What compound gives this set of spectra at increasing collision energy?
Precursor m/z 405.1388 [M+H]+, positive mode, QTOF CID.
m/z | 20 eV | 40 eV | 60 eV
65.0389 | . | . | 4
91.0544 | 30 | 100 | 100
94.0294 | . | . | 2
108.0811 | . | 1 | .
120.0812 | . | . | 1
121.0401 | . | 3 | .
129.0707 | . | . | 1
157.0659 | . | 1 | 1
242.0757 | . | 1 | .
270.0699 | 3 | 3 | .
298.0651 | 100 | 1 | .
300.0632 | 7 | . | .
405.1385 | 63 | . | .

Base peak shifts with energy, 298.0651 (C15H12N3O2S+) first, then 91.0544 (C7H7+) at the top of the ramp.
Main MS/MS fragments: 298.0651 C15H12N3O2S+, 91.0544 C7H7+. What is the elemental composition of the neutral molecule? C22H20N4O2S. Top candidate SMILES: CN(C(=O)CSc1nnc(-c2ccco2)n1Cc1ccccc1)c1ccccc1.
